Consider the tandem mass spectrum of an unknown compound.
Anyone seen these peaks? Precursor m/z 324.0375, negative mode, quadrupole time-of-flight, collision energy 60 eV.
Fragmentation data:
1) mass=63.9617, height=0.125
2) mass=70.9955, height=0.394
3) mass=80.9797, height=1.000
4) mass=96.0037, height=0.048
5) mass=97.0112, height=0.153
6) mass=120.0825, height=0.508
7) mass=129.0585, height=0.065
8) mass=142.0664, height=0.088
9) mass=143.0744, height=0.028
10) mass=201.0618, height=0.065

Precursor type [M-H]-; M(neutral) = 324.0375 + 1.0073 = 325.0448 Da.
At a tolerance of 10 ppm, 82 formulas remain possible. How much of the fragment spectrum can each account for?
C13H13FN3O2PS -0.7 ppm, 100%
C14H15NO4S2 +1.6 ppm, 100%
C9H10F3N5O3S -2.7 ppm, 100%
Fragment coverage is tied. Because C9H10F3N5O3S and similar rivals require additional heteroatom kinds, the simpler C14H15NO4S2 is chosen (+1.6 ppm; RDBE 8).
Reading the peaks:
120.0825 C8H10N-, loss of C6H4O4S2
97.0112 C5H5S-, loss of C9H9NO4S
96.0037 C5H4S-, loss of C9H10NO4S
80.9797 C4HS-, loss of C10H13NO4S
63.9617 O2S-, loss of C14H14NO2S
Q: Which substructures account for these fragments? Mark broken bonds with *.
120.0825 *Nc1ccccc1CC
97.0112 *c1cc(C)c(*)s1
96.0037 *c1cc(C)c(*)s1
The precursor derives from 5-[(2-ethylphenyl)sulfamoyl]-3-methylthiophene-2-carboxylic acid (C14H15NO4S2), SMILES CCc1ccccc1NS(=O)(=O)c1cc(C)c(C(=O)O)s1.
